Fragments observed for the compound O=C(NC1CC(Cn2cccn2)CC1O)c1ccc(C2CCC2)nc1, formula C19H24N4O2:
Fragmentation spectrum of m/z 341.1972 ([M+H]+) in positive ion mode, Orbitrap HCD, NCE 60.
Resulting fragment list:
69.044 ... 42 [C3H5N2+] | 70.065 ... 11 [C4H8N+] | 79.054 ... 48 [C6H7+] | 91.054 ... 6 | 95.049 ... 10 [C6H7O+] | 104.049 ... 7 [C7H6N+] | 121.028 ... 81 [C7H5O2+] | 122.060 ... 17 [C7H8NO+] | 132.044 ... 100 [C8H6NO+] | 149.059 ... 20 | 149.071 ... 8 [C8H9N2O+] | 160.075 ... 21 [C10H10NO+]
